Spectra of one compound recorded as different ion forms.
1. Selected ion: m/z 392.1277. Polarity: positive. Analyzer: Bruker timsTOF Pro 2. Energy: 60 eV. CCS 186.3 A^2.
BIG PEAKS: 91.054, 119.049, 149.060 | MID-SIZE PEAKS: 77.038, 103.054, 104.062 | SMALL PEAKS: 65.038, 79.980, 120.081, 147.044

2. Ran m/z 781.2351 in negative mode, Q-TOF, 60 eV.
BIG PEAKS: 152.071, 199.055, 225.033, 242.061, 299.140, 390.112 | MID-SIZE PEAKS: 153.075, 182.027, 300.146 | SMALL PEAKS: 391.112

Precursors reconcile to 391.1204 from 392.1277 as [M+H]+, 391.1212 from 781.2351 as [2M-H]-.
FORMULA	C18H21N3O5S
FRAGMENTS	from the [M+H]+ precursor, 149.060 C9H9O2+; 119.049 C8H7O+; 104.062 C8H8+; 103.054 C8H7+; 91.054 C7H7+
SMILES	CC(NC(=O)NCCc1ccc2c(c1)OCO2)c1cccc(S(N)(=O)=O)c1
